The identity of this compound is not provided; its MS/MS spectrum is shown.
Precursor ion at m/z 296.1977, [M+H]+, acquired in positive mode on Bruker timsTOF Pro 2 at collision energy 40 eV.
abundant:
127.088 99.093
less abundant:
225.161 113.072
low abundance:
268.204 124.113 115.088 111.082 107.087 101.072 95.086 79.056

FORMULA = C15H25N3O3
SMILES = CN1CCN(CC(=O)NCC23CCCC2OCC3)CC1=O
